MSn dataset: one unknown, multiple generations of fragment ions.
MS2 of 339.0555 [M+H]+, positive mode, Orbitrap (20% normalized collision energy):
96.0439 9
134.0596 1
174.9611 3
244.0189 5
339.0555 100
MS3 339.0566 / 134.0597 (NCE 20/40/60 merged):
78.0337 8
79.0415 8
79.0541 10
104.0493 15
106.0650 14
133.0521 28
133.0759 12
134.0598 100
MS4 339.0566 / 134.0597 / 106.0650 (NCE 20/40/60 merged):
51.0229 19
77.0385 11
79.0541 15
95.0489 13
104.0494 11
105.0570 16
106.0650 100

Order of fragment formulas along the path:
C15H16ClN2O3S+, minus C7H8ClNO2S gives C8H8NO+, minus CO gives C7H8N+
Formula	C15H15ClN2O3S
Smiles	c1ncccc1OCC1CN(S(=O)(=O)c2ccccc2Cl)C1
